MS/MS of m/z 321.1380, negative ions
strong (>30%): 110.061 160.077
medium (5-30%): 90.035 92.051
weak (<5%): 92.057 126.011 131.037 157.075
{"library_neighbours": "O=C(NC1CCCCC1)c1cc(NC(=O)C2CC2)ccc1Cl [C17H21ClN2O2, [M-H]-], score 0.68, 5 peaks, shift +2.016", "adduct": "[M-H]-", "candidate_formulas": "C17H23ClN2O2 (+1.5 ppm), C15H28ClO3P (-3.7 ppm), C11H23F4N2O2P (+6.0 ppm); 39 CHNOPSFCl formulas within 10 ppm", "formula": "C17H23ClN2O2", "rdbe": "7", "groups": "amide, benzene ring, aryl chloride", "smiles": "C(CC)C(=O)Nc1ccc(Cl)c(C(=O)NC2CCCCC2)c1", "instrument": "Bruker timsTOF Pro 2", "collision_energy": "60 eV", "ccs": "185.8"}
